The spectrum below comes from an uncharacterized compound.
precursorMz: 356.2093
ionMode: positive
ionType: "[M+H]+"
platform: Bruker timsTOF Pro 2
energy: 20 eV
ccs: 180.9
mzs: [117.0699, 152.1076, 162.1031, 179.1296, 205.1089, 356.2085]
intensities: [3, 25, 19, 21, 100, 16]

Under [M+H]+, neutral M equals 356.2093 - 1.0073 = 355.2020 Da.
Tolerance 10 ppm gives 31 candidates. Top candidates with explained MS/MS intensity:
C19H25N5O2 +3.4 ppm, 100%
C14H26ClN9 +5.8 ppm, 100%
C14H23F2N9 -6.8 ppm, 100%
C18H29NO6 +7.1 ppm, 100%
Fragment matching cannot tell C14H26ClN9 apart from C19H25N5O2; the correct formula is C19H25N5O2 (+3.4 ppm, RDBE 10).
Fragment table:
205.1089 C10H13N4O+, loss of C9H13NO
179.1296 C9H15N4+, loss of C10H11NO2
162.1031 C9H12N3+, loss of C10H14N2O2
152.1076 C9H14NO+, loss of C10H12N4O
117.0699 C9H9+, loss of C10H17N5O2
Substructures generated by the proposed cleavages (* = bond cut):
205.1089 *C(=O)NC1CCCN(c2ncccn2)C1
179.1296 *NC1CCCN(c2ncccn2)C1
162.1031 *C1CCCN(c2ncccn2)C1
152.1076 *NC(CO)Cc1ccccc1
Verdict: 3-(1-hydroxy-3-phenylpropan-2-yl)-1-[1-(pyrimidin-2-yl)piperidin-3-yl]urea, formula C19H25N5O2, SMILES c1cccc(CC(CO)NC(=O)NC2CCCN(c3ncccn3)C2)c1.
